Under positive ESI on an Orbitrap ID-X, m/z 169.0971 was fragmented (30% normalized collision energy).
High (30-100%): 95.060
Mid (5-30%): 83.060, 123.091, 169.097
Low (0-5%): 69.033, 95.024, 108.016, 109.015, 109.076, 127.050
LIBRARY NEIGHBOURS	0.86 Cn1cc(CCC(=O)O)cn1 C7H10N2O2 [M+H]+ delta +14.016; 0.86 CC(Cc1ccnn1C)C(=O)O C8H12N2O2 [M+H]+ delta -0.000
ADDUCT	[M+H]+
NEUTRAL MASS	168.0899
FORMULA	C8H12N2O2
NEUTRAL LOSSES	CH2O2 (formic acid (or H2O + CO)) to 123.091
RDBE	4
SMILES	CC(Cc1cnn(C)c1)C(=O)O
